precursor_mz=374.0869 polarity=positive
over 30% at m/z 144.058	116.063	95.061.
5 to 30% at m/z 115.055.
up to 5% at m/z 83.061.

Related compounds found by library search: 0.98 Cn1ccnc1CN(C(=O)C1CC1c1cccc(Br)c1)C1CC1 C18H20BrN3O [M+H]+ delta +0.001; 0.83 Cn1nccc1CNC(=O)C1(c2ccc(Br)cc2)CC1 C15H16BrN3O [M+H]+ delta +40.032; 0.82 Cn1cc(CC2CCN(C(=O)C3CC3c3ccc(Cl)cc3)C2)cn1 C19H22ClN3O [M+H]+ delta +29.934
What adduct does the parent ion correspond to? [M+H]+
Which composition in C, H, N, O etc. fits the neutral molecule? C18H20BrN3O
Which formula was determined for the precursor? C18H21BrN3O+
Identify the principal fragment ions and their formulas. 116.063 C9H8+; 115.055 C9H7+; 95.061 C5H7N2+; 83.061 C4H7N2+
Identify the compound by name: 2-(4-bromophenyl)-N-cyclopropyl-N-[(1-methyl-1H-imidazol-2-yl)methyl]cyclopropane-1-carboxamide
Top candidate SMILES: Cn1ccnc1CN(C(=O)C1CC1c1ccc(Br)cc1)C1CC1
Instrument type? Bruker timsTOF Pro 2
Energy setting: 60 eV
Collision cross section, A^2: 186.5
